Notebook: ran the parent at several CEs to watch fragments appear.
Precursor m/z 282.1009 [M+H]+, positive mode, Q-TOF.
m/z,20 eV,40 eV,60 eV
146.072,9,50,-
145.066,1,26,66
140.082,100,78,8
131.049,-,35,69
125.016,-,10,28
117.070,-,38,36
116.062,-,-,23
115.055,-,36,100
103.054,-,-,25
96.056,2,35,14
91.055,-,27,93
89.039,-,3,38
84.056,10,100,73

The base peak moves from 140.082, C6H10N3O+, at the lowest energy to 115.055, C9H7+, at the highest.
Question: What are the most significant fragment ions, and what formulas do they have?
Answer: 145.066 C10H9O+; 140.082 C6H10N3O+; 131.049 C9H7O+; 125.016 C7H6Cl+; 117.070 C9H9+; 116.062 C9H8+; 115.055 C9H7+; 103.054 C8H7+
Question: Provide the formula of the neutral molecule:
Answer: C13H16ClN3O2
Question: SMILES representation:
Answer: Cc1ccc(Cl)c(OCC(O)Cn2cc(C)nn2)c1
